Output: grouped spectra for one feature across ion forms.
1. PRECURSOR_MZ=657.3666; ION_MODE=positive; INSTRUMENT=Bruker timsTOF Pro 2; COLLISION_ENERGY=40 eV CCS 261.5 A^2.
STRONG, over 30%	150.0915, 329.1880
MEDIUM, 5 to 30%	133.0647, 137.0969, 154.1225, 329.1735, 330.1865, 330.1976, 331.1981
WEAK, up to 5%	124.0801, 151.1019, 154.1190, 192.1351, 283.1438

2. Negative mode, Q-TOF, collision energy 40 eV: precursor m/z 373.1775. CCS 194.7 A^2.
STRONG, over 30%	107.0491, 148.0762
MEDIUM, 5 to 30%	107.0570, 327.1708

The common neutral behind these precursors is 328.1797 from 657.3666 as [2M+H]+, 328.1793 from 373.1775 as [M+HCOO]-.
{"formula": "C19H24N2O3", "fragments": "from the [2M+H]+ precursor, 154.1225 C9H16NO+; 150.0915 C9H12NO+; 137.0969 C9H13O+; 133.0647 C9H9O+", "smiles": "O=C(NC1COc2ccccc2C1)NC1C2CCOC2C12CCC2", "name": "1-(3,4-dihydro-2H-1-benzopyran-3-yl)-3-{4-oxaspiro[bicyclo[3.2.0]heptane-6,1'-cyclobutan]-7-yl}urea"}
